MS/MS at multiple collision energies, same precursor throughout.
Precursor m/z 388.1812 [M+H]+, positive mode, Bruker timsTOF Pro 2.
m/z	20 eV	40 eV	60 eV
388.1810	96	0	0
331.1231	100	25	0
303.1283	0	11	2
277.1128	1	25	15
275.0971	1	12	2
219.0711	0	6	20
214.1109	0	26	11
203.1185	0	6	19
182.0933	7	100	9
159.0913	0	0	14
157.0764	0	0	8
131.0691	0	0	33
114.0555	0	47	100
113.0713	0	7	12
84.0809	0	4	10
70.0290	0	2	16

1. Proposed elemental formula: C19H25N5O2S
2. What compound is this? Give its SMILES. Cc1ccccc1-n1c(SC(C)C(=O)NC2CC2)nnc1N1CCOCC1
3. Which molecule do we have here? N-cyclopropyl-2-{[4-(2-methylphenyl)-5-(morpholin-4-yl)-4H-1,2,4-triazol-3-yl]sulfanyl}propanamide
